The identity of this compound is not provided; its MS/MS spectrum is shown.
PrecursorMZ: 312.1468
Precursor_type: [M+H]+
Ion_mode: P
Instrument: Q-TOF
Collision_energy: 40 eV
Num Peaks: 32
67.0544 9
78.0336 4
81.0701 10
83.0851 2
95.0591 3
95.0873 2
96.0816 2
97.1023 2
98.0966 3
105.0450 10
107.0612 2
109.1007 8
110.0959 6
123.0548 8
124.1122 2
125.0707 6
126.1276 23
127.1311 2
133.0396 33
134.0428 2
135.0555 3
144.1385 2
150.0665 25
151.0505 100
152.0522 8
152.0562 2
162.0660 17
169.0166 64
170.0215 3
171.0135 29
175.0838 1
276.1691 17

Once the [M+H]+ adduct is accounted for, M = 312.1468 - 1.0073 = 311.1395 Da.
Elemental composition C15H22ClN3O2 (-1.7 ppm, RDBE 6), picked from 27 formulas within 10 ppm.
Main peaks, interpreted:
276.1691 C15H22N3O2+, loss of hydrogen chloride (ClH)
169.0166 C7H6ClN2O+, loss of C8H17NO
162.0660 C8H8N3O+, loss of C7H15ClO
150.0665 C7H8N3O+, loss of C8H15ClO
133.0396 C7H5N2O+, loss of C8H18ClNO
126.1276 C8H16N+, loss of C7H7ClN2O2
105.0450 C6H5N2+, loss of C9H18ClNO2
81.0701 C6H9+, loss of C9H14ClN3O2
67.0544 C5H7+, loss of C10H16ClN3O2
Substructure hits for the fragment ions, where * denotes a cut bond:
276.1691 *c1cncc(NC(=O)N2CCCC(CCO)CC2)c1C
169.0166 *C(=O)Nc1cncc(Cl)c1C
133.0396 *C(=O)Nc1cncc(*)c1C
126.1276 *CCC1CCCN(*)CC1
The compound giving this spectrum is N-(5-chloro-4-methylpyridin-3-yl)-4-(2-hydroxyethyl)azepane-1-carboxamide, C15H22ClN3O2, SMILES Cc1c(Cl)cncc1NC(=O)N1CCCC(CCO)CC1.
